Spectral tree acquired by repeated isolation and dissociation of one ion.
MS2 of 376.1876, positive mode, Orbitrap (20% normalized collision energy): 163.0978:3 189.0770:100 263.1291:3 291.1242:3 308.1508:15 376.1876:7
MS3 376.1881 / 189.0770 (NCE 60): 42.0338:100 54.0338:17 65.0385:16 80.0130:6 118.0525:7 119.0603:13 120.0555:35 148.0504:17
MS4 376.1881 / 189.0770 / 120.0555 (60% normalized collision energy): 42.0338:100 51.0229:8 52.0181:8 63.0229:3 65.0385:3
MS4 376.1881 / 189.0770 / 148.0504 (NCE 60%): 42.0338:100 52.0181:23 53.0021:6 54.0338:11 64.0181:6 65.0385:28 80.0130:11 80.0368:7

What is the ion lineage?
C20H22N7O+, minus C11H13N3 gives C9H9N4O+, minus C3H3NO gives C6H6N3+
C20H22N7O+, minus C11H13N3 gives C9H9N4O+, minus C2H3N gives C7H6N3O+
Ion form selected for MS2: [M+H]+. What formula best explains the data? C20H21N7O. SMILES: c1(CNC(=O)c2cn(C)nc2-c2cnn(C)c2)cccc(Cn2cccn2)c1. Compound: 1,1'-dimethyl-N-({3-[(1H-pyrazol-1-yl)methyl]phenyl}methyl)-1H,1'H-[3,4'-bipyrazole]-4-carboxamide.
